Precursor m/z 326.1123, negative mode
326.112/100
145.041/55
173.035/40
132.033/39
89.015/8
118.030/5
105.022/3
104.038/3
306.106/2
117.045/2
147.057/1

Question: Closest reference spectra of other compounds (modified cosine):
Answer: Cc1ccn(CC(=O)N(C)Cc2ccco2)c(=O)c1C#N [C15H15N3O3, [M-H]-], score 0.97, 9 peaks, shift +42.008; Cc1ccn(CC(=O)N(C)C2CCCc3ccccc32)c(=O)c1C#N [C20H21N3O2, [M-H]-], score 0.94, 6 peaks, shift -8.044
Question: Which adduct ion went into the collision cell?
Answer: [M-H]-
Question: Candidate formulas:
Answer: C15H16F3N3O2 (+0.4 ppm), C13H27ClNO2PS (+2.2 ppm), C10H17ClF3N7 (+3.0 ppm), C18H15F2N3O (+3.8 ppm); 52 CHNOPSFCl formulas within 10 ppm
Question: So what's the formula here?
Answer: C15H16F3N3O2
Question: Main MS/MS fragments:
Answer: 173.035 C9H5N2O2-, 145.041 C8H5N2O-, 132.033 C7H4N2O-, 118.030 C7H4NO-, 89.015 C5HN2-
Question: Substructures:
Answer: amide, nitrile, pyridine, piperidine, trifluoromethyl
Question: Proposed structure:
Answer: Cc1ccn(CC(=O)N2CCCC(C(F)(F)F)C2)c(=O)c1C#N
Question: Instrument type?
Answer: Bruker timsTOF Pro 2
Question: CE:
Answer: stepped 20/40/60 eV
Question: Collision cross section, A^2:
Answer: 168.5
